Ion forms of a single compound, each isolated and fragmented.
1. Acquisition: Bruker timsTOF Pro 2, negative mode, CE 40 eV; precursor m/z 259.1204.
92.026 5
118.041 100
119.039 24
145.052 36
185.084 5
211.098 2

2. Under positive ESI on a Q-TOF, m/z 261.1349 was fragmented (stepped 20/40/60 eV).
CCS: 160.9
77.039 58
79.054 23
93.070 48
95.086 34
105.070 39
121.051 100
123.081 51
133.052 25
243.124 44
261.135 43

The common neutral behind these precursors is 260.1277 from 259.1204 as [M-H]-; 260.1276 from 261.1349 as [M+H]+.
Which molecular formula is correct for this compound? C13H16N4O2
Assign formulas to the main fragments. from the [M+H]+ precursor, 243.124 C13H15N4O+, 123.081 C8H11O+, 121.051 C5H5N4+, 93.070 C7H9+, 77.039 C6H5+
Structure, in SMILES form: N#Cc1cnc(NC2CC(O)C23CCOCC3)cn1
Name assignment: 5-{[(1R,3R)-3-hydroxy-7-oxaspiro[3.5]nonan-1-yl]amino}pyrazine-2-carbonitrile
